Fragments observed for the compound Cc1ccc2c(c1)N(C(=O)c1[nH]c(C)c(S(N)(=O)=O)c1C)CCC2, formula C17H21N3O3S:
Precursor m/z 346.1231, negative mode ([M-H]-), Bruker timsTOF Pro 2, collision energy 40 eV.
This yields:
LARGE [over 30%]: 77.9662 [NO2S-], 146.0976 [C10H12N-], 267.1509 [C17H19N2O-]
MEDIUM [5 to 30%]: 142.0664 [C10H8N-], 144.0823 [C10H10N-], 172.0311 [C6H8N2O2S-], 199.0184 [C7H7N2O3S-], 266.1431 [C17H18N2O-], 346.1258 [C17H20N3O3S-]
SMALL [up to 5%]: 79.9814 [H2NO2S-]
Collision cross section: 185.5
